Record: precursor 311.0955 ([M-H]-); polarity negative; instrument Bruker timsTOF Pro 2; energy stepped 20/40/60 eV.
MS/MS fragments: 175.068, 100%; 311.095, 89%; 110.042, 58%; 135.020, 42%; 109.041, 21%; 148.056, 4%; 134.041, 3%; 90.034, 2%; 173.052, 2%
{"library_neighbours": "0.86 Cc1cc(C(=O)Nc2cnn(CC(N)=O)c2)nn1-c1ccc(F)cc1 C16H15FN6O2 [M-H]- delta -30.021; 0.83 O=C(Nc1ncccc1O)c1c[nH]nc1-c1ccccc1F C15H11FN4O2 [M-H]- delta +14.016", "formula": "C16H13FN4O2", "rdbe": "12", "groups": "amide; benzene ring; pyridine; pyrazole; aryl fluoride", "smiles": "Cc1c(C(=O)Nc2cccnc2O)cnn1-c1ccc(F)cc1", "name": "1-(4-fluorophenyl)-N-(2-hydroxypyridin-3-yl)-5-methyl-1H-pyrazole-4-carboxamide"}
